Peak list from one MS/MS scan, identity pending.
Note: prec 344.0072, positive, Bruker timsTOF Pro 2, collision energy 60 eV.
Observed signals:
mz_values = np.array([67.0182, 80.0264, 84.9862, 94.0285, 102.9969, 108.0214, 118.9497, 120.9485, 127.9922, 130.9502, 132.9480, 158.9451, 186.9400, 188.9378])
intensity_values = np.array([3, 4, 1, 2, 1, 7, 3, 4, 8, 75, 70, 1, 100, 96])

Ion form [M+H]+; neutral M computed as 344.0072 - 1.0073 = 342.9999.
Elemental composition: C12H14BrN3O2S, +2.7 ppm, RDBE 7.
Fragment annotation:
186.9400 C6H4BrO2+, loss of C6H11N3S
130.9502 C4H4Br+, loss of C8H11N3O2S
127.9922 C3H2N3OS+, loss of C9H13BrO
118.9497 C3H4Br+, loss of C9H11N3O2S
Each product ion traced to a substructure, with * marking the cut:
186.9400 *C(=O)c1oc(Br)cc1C
127.9922 *C(=O)Nc1nnc(*)s1
Taken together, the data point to Cc1cc(Br)oc1C(=O)Nc1nnc(C(C)(C)C)s1 (C12H14BrN3O2S).
